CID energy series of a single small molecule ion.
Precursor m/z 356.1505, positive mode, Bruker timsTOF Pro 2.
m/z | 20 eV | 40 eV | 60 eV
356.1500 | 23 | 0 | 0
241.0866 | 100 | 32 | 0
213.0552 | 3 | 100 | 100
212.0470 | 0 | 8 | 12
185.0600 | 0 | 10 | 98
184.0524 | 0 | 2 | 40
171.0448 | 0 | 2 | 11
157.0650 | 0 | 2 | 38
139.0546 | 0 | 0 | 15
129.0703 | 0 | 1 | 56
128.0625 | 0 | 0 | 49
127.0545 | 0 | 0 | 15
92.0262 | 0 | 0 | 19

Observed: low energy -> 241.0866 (C15H13O3+) base peak; high energy -> 213.0552 (C13H9O3+) base peak.
ADDUCT: [M+H]+
FRAGMENTS: 241.0866 C15H13O3+, 213.0552 C13H9O3+, 185.0600 C12H9O2+, 184.0524 C12H8O2+, 171.0448 C11H7O2+, 157.0650 C11H9O+, 139.0546 C11H7+, 92.0262 C6H4O+
FORMULA: C20H21NO5
SMILES: CCOc1ccccc1Oc1ccccc1C(=O)N1CCC(C(=O)O)C1
NAME: 1-[2-(2-ethoxyphenoxy)benzoyl]pyrrolidine-3-carboxylic acid
